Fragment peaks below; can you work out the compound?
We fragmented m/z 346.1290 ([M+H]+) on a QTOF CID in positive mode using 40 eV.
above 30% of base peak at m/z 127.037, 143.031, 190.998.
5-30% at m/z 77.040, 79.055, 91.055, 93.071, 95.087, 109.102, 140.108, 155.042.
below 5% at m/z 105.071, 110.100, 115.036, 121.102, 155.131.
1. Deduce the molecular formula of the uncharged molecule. C16H21F2NO3S
2. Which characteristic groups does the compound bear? sulfonamide; benzene ring; aryl fluoride
3. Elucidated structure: Cc1cc(S(=O)(=O)NCC2CCOC3(CCC3)C2)c(F)cc1F
